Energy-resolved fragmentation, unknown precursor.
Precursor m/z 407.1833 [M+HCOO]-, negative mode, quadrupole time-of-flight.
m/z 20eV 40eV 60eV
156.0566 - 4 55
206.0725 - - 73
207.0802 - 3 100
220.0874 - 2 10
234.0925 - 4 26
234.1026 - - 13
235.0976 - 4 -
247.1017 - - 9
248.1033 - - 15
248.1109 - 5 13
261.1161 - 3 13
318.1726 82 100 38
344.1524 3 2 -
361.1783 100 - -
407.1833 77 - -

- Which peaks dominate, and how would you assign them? 361.1783 C20H21N6O-, 318.1726 C19H20N5-, 261.1161 C16H13N4-, 234.1026 C15H12N3-, 220.0874 C14H10N3-, 206.0725 C13H8N3-
- What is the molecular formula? C20H22N6O
- Compound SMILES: CCc1cc(N2CCC(NC(N)=O)CC2)n2c(nc3ccccc32)c1C#N
